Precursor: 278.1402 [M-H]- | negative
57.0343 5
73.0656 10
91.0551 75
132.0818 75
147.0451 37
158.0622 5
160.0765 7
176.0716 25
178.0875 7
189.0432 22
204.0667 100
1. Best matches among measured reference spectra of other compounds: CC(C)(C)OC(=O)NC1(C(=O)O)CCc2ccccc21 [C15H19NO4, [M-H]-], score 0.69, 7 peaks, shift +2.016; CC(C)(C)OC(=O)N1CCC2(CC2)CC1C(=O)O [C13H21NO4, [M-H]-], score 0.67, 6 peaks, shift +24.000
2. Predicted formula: C15H21NO4
3. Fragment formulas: 204.0667 C11H10NO3-, 132.0818 C9H10N-, 91.0551 C7H7-
4. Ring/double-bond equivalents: 6
5. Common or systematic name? Boc-N-Me-Phe-OH
6. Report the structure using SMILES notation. CC(C)(C)OC(=O)N(C)C(Cc1ccccc1)C(=O)O
7. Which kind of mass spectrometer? Orbitrap ID-X
8. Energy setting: 30% (normalized)
